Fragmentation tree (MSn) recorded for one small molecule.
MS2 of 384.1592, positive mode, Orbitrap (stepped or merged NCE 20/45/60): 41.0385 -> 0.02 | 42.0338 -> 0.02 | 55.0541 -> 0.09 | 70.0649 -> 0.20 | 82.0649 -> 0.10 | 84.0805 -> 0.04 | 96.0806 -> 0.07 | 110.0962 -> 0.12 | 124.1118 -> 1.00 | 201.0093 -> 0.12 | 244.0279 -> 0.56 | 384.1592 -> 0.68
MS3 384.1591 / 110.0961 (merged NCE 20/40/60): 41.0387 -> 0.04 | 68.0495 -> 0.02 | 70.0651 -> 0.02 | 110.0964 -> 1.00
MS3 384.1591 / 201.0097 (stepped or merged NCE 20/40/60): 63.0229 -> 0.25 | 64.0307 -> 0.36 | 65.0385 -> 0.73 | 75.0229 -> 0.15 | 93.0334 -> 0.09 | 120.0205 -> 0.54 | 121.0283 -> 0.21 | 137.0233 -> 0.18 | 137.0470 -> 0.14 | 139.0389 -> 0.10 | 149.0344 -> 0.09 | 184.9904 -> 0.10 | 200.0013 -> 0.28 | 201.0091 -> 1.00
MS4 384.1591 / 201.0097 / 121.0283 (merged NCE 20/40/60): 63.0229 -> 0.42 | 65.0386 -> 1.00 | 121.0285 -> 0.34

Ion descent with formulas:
C17H26N3O5S+, minus C10H14N2O5S gives C7H12N+
C17H26N3O5S+, minus C10H19N2O gives C7H7NO4S+
Adduct: [M+H]+
Formula: C17H25N3O5S
Smiles: C=CCN1CCCC1CNC(=O)c1cc(S(N)(=O)=O)cc(OC)c1OC
Name: Veralipride
